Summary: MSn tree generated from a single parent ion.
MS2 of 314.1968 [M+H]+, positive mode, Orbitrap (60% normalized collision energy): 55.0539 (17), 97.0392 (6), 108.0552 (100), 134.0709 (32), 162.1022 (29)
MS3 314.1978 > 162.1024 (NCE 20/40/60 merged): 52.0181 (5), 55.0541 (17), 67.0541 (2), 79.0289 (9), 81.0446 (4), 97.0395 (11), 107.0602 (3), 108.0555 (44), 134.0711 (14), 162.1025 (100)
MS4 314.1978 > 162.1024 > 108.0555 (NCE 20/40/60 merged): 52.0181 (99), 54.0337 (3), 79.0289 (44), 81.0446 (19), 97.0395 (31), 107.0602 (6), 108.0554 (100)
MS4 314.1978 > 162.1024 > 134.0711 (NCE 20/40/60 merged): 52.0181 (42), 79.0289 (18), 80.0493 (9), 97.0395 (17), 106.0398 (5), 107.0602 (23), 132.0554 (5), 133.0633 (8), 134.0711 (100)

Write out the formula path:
C17H24N5O+ -(C8H12N2O)-> C9H12N3+ -(C4H6)-> C5H6N3+
C17H24N5O+ -(C8H12N2O)-> C9H12N3+ -(C2H4)-> C7H8N3+
formula: C17H23N5O
smiles: CC(C)(C)c1ccc(OCC2CCN(c3cnccn3)C2)nn1
